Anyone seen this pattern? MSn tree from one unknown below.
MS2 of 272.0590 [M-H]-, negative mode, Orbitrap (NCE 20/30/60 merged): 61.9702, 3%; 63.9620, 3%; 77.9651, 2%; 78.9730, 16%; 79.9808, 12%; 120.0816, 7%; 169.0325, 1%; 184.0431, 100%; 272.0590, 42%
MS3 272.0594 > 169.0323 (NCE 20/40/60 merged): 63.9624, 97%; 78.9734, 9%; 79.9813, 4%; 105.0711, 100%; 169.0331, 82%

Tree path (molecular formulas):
C11H14NO5S- -(C3H5NO3)-> C8H9O2S-
- Write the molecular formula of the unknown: C11H15NO5S
- Structure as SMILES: Cc1ccc(S(=O)(=O)NCC(O)C(=O)O)c(C)c1
